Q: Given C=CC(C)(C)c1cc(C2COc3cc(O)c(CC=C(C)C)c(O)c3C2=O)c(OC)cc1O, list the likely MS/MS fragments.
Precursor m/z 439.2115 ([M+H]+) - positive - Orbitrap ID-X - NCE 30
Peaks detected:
peak	m/z	INTENSITY	Ion
1	205.1224	100	C13H17O2+
2	203.1068	7	C13H15O2+
3	383.1491	5	C22H23O6+
4	137.0596	2	C8H9O2+
